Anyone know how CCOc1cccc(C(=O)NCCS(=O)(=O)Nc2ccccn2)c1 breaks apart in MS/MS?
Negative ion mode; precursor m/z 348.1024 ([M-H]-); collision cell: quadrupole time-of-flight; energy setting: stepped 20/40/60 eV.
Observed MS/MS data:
**LARGE (over 30%)** 348.103 93.047
**MEDIUM (5 to 30%)** 157.008 171.024
**SMALL (up to 5%)** 91.031 76.971 183.023
CCS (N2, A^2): 179.4
